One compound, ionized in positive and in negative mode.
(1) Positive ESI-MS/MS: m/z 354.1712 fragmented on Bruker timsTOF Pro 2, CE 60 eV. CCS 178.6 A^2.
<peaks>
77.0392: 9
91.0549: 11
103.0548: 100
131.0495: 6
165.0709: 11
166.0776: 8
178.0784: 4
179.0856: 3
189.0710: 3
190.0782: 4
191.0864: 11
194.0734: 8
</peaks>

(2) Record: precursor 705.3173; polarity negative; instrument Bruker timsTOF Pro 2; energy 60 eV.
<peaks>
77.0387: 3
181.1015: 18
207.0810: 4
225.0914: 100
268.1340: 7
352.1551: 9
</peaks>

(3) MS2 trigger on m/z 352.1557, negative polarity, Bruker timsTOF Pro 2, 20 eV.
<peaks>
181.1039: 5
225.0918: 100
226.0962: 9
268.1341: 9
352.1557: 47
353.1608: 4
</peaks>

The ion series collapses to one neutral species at 353.1639 from 354.1712 as [M+H]+; 353.1623 from 705.3173 as [2M-H]-; 353.1630 from 352.1557 as [M-H]-.
{"formula": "C21H23NO4", "fragments": "from the [M-H]- precursor, 268.1341 C17H18NO2-, 181.1039 C14H13-", "smiles": "O=C(O)CC1CN(C(=O)c2ccccc2CCc2ccccc2)CCO1", "name": "2-{4-[2-(2-phenylethyl)benzoyl]morpholin-2-yl}acetic acid"}
